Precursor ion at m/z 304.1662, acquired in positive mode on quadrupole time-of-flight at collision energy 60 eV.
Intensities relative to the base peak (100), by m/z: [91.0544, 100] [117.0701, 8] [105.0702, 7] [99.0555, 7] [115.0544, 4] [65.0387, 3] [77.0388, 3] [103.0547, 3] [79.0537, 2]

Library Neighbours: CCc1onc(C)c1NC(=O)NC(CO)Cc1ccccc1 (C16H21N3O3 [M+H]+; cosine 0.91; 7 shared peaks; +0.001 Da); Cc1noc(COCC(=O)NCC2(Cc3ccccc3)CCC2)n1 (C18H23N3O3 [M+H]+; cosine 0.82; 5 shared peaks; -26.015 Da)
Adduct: [M+H]+
Formula: C16H21N3O3
Fragments: 117.0701 C9H9+; 115.0544 C9H7+; 105.0702 C8H9+; 99.0555 C4H7N2O+; 91.0544 C7H7+
Smiles: Cc1cc(NC(=O)CN(C)C(CO)Cc2ccccc2)no1
